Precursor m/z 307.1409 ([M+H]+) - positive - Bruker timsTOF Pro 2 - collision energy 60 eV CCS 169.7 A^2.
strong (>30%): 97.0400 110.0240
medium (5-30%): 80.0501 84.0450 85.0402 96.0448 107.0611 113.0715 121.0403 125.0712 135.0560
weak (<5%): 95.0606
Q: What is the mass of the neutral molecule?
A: 306.1328
Q: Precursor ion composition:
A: C14H19N4O4+
Q: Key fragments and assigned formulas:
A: 110.0240 C5H4NO2+; 97.0400 C4H5N2O+; 80.0501 C5H6N+
Q: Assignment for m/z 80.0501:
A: C5H6N+
Q: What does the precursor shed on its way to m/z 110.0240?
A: C9H15N3O2
Q: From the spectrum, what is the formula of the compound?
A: C14H18N4O4
Q: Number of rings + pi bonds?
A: 8
Q: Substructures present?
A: amide, pyrazole
Q: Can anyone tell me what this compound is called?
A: N-[(3S,4S)-4-[(1-ethyl-1H-pyrazol-4-yl)oxy]oxolan-3-yl]-5-methyl-1,2-oxazole-3-carboxamide
Q: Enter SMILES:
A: CCn1cc(OC2COCC2NC(=O)c2cc(C)on2)cn1
